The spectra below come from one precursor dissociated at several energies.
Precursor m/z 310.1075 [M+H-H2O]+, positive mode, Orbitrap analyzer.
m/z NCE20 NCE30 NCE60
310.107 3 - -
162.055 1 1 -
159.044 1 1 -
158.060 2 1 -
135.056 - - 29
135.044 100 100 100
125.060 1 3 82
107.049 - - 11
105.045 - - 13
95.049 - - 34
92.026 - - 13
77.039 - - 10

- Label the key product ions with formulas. 135.044 C8H7O2+, 107.049 C7H7O+, 95.049 C6H7O+, 92.026 C6H4O+
- Identify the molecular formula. C18H17NO5
- Structure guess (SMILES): COc1cccc(C(=O)NCC(O)c2ccc(-c3ccco3)o2)c1
